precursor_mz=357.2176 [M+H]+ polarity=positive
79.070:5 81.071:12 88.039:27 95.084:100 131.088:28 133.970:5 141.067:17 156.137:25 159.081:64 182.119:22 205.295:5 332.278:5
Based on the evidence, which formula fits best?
C21H28N2O3
What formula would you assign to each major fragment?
159.081 C11H11O+; 95.084 C7H11+; 88.039 C3H6NO2+
Present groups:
urea; benzene ring; furan
Structure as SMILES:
Cc1c(C(C)NC(=O)N2CCOCC(C3CCC3)C2)oc2ccccc12
Instrument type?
Bruker timsTOF Pro 2
Energy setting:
40 eV
CCS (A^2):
268.1
